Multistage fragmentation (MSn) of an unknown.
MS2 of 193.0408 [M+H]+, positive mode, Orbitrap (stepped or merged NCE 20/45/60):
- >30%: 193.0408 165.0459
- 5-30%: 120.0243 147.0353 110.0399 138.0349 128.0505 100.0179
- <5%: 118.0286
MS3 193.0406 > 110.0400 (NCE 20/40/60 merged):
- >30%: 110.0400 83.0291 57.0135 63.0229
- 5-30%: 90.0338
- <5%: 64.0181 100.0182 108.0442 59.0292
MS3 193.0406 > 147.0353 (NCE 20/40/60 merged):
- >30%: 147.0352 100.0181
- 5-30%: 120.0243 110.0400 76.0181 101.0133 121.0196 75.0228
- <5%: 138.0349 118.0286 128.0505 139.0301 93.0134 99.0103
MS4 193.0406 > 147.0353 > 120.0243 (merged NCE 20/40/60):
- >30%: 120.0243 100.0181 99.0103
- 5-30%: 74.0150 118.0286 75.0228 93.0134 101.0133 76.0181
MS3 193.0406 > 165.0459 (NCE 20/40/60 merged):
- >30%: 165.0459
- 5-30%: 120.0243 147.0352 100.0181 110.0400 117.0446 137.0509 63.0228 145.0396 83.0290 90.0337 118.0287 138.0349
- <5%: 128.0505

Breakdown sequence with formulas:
C9H6FN2O2+ -(CH2O2)-> C8H4FN2+ -(CHN)-> C7H3FN+
C9H6FN2O2+ -(CO)-> C8H6FN2O+
Assigned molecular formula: C9H5FN2O2. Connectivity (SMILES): O=C(O)c1ccnc2cc(F)cnc12.
